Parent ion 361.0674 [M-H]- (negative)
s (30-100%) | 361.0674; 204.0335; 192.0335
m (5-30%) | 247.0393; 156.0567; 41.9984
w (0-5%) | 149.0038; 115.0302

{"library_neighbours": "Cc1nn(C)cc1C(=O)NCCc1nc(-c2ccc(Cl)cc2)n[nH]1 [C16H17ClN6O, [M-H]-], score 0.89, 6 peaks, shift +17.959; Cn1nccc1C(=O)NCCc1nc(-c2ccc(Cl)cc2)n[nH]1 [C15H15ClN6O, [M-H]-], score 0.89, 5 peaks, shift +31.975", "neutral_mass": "362.0746", "formula": "C17H13ClF2N4O", "rdbe": "12", "smiles": "O=C(NCCc1nc(-c2ccc(Cl)cc2)n[nH]1)c1cc(F)cc(F)c1", "instrument": "Orbitrap ID-X, MSn scans merged into one pseudo-MS2", "collision_energy": "stepped or merged NCE 20/40/45/60"}
